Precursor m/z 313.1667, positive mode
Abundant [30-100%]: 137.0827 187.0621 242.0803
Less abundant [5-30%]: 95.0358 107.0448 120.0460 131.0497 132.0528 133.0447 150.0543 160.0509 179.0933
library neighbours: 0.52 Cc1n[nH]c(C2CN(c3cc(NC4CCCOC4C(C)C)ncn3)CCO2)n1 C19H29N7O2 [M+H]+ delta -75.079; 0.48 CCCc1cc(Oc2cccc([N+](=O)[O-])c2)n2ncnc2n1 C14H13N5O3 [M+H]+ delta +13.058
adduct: [M+H]+
candidate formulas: C14H29FO2S2 (+0.4 ppm), C17H20N4O2 (+2.6 ppm), C16H24O6 (+6.8 ppm), C14H26F2O3S (+7.5 ppm); 31 CHNOPSFCl formulas within 10 ppm
formula: C17H20N4O2
fragments: 242.0803 C12H10N4O2+; 179.0933 C8H11N4O+; 160.0509 C8H6N3O+; 137.0827 C6H9N4+; 131.0497 C9H7O+
smiles: CCCc1cc(Oc2ccc(OC(C)C)cc2)n2ncnc2n1
name: 7-[4-(propan-2-yloxy)phenoxy]-5-propyl-[1,2,4]triazolo[1,5-a]pyrimidine
instrument: Bruker timsTOF Pro 2
collision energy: 60 eV
ccs: 183.6
